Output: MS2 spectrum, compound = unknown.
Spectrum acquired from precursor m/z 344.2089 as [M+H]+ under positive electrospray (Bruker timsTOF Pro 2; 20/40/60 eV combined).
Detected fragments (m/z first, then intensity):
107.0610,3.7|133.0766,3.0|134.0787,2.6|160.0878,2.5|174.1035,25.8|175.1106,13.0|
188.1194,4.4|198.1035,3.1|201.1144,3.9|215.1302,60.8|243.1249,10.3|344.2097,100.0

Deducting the [M+H]+ adduct from the precursor gives 344.2089 - 1.0073 = 343.2016 Da.
The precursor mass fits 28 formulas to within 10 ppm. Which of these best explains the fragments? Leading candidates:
C9H27FN9O2P +2.0 ppm, 95%
C18H25N5O2 +2.3 ppm, 98%
C10H29N7O4S +4.2 ppm, 61%
C17H29NO6 +6.2 ppm, 56%
C15H26F5N3 -8.9 ppm, 51%
Looks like C18H25N5O2 is the answer: fragments fit, +2.3 ppm, RDBE 9.
Peak-by-peak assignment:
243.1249 C13H15N4O+, loss of C5H11NO
215.1302 C12H15N4+, loss of C6H11NO2
201.1144 C11H13N4+, loss of C7H13NO2
198.1035 C12H12N3+, loss of C6H14N2O2
188.1194 C11H14N3+, loss of C7H12N2O2
174.1035 C10H12N3+, loss of C8H14N2O2
107.0610 C6H7N2+, loss of C12H19N3O2
Substructure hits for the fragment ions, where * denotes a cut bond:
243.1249 *C(=O)Cc1c(C)nn(-c2nc(C)cc(C)n2)c1C
215.1302 *Cc1c(C)nn(-c2nc(C)cc(C)n2)c1C
201.1144 *c1c(C)nn(-c2nc(C)cc(C)n2)c1C
107.0610 *c1nc(C)cc(C)n1
Spectrum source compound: Cc1cc(C)nc(-n2nc(C)c(CC(=O)N3CCOCC3C)c2C)n1, C18H25N5O2.
